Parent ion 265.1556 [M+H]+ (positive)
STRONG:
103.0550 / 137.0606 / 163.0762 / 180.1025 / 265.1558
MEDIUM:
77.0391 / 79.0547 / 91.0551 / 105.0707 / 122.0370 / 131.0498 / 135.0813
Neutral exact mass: 264.1474. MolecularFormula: C14H20N2O3. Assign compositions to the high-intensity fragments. 180.1025 C10H14NO2+; 163.0762 C10H11O2+; 137.0606 C8H9O2+; 135.0813 C9H11O+; 131.0498 C9H7O+; 105.0707 C8H9+; 103.0550 C8H7+; 77.0391 C6H5+. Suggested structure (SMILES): COc1cccc2c1OCC(NC(=O)NC(C)C)C2. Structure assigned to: 1-(8-methoxy-3,4-dihydro-2H-1-benzopyran-3-yl)-3-(propan-2-yl)urea. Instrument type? Bruker timsTOF Pro 2. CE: 20/40/60 eV combined. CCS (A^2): 162.8.
